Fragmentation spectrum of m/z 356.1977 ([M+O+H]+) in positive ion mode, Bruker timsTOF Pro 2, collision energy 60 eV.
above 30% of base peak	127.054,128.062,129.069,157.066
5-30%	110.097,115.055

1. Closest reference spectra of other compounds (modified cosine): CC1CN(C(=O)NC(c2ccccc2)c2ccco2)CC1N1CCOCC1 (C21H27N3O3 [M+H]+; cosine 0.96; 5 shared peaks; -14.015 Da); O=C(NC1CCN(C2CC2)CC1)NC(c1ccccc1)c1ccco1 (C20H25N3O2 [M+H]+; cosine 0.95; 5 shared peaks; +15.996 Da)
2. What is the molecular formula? C20H25N3O2
3. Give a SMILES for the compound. O=C(NC(c1ccccc1)c1ccco1)N1CCC(N2CCCC2)C1
4. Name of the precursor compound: N-[(furan-2-yl)(phenyl)methyl]-[1,3'-bipyrrolidine]-1'-carboxamide
